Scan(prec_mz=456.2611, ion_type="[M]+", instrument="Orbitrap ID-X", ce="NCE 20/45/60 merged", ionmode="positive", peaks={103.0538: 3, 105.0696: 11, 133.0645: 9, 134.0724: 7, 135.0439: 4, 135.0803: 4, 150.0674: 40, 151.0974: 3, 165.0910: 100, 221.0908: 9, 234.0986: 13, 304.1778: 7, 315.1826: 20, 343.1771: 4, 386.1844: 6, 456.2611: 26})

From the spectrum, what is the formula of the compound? C24H34N5O4+
Identify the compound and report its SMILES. c1c(CC[N+]2=C3N=C4C(C(=O)N(CCC(C)C)C(=O)N4C)N3CCC2)ccc(OC)c1OC
